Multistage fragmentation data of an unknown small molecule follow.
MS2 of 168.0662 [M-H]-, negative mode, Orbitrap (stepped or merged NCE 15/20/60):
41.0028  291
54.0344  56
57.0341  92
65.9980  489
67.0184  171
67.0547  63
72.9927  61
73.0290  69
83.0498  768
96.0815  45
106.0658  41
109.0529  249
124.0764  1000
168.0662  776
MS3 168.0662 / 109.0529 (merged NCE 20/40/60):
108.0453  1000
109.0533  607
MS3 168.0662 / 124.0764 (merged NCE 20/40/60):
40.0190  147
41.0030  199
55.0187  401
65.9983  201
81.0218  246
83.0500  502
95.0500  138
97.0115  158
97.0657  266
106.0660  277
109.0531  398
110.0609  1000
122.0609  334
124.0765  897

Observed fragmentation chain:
C8H10NO3-, minus C2H3O2 gives C6H7NO-
C8H10NO3-, minus CO2 gives C7H10NO-
1. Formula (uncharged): C8H11NO3
2. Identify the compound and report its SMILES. Cc1noc(C(C)C)c1C(=O)O
